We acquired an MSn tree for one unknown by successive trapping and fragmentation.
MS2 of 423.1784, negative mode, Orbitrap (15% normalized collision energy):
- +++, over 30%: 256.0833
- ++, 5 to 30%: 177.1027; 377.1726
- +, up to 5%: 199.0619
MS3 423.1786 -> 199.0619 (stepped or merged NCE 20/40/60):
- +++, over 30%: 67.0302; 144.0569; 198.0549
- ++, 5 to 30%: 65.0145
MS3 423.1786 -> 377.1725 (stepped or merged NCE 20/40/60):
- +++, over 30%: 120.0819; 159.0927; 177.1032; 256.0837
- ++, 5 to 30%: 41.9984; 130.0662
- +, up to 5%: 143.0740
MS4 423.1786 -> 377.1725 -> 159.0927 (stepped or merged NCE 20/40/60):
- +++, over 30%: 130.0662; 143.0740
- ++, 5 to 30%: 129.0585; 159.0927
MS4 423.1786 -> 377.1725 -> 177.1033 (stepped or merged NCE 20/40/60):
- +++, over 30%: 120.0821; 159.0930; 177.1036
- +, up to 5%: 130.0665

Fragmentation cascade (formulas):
C21H23N6O4- -(C11H16N2O3)-> C10H7N4O-
C21H23N6O4- -(CH2O2)-> C20H21N6O2- -(C10H10N4O2)-> C10H11N2-
C21H23N6O4- -(CH2O2)-> C20H21N6O2- -(C10H8N4O)-> C10H13N2O-
- Give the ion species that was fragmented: [M+HCOO]-
- What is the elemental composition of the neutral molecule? C20H22N6O2
- Which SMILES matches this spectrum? Cc1cccc(C)c1NC(=O)CNC(=O)NCc1ccnc(-n2ccnc2)c1
